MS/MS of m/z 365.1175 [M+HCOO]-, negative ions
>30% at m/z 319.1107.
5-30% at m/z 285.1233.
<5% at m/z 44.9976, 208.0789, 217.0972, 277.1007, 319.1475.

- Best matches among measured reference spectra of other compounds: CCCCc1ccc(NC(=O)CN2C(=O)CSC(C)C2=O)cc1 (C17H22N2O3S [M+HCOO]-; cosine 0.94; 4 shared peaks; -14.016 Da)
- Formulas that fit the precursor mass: C16H20N2O3S (-0.5 ppm), C9H14F6N6 (+2.8 ppm), C18H21ClO3 (+4.3 ppm); 31 CHNOPSFCl formulas within 5 ppm
- Identify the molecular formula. C16H20N2O3S
- Putative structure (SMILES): Cc1cc(C)c(NC(=O)CN2C(=O)CSC(C)C2=O)c(C)c1
- MS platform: Orbitrap ID-X
- Energy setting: NCE 15%
